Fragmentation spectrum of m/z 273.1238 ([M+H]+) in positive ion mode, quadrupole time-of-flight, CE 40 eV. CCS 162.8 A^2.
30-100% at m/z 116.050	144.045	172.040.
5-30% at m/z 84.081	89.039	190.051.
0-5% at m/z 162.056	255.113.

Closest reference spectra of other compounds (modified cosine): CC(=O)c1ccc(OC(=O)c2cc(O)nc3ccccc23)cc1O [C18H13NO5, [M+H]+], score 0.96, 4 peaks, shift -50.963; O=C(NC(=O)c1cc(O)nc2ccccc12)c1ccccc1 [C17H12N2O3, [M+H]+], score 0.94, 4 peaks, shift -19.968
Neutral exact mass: 272.1161
Based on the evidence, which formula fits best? C15H16N2O3
Q: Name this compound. [(2S)-1-(2-phenyl-1,3-oxazole-4-carbonyl)pyrrolidin-2-yl]methanol
Assigned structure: O=C(c1coc(-c2ccccc2)n1)N1CCCC1CO
